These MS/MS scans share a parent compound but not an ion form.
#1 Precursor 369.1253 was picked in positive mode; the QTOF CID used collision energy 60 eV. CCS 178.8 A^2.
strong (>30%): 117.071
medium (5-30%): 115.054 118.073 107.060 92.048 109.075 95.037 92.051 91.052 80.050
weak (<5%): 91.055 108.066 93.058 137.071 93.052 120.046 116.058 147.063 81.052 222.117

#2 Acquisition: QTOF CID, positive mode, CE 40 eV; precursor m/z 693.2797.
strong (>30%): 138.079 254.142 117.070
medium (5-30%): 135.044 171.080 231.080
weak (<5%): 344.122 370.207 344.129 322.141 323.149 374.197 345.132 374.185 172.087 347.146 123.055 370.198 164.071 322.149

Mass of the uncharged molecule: 346.1361 from 369.1253 as [M+Na]+; 346.1362 from 693.2797 as [2M+H]+.
1. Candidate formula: C18H22N2O3S
2. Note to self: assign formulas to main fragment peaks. from the [2M+H]+ precursor, 138.079 C7H10N2O+, 117.070 C9H9+
3. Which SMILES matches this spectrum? O=S(=O)(CC)Nc1ccc(NC2CCc3ccccc32)cc1OC
4. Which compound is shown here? N-{4-[(2,3-dihydro-1H-inden-1-yl)amino]-2-methoxyphenyl}ethane-1-sulfonamide
